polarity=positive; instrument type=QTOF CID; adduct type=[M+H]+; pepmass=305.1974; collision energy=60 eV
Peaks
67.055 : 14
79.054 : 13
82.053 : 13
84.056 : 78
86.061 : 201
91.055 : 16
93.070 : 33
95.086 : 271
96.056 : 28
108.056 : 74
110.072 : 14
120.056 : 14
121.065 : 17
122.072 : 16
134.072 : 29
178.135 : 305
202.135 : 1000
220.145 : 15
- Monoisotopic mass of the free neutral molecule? 304.1899
- Main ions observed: 202.135 C12H16N3+, 178.135 C10H16N3+, 108.056 C5H6N3+, 95.086 C7H11+, 93.070 C7H9+, 86.061 C4H8NO+, 84.056 C3H6N3+
- Fragment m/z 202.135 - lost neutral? C4H9NO2
- State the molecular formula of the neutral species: C16H24N4O2
- Substructure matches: amide; secondary amine; morpholine; pyrazole
- What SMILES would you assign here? O=C(CC1COCCN1)Nc1cc(C2CC3CCC2C3)[nH]n1
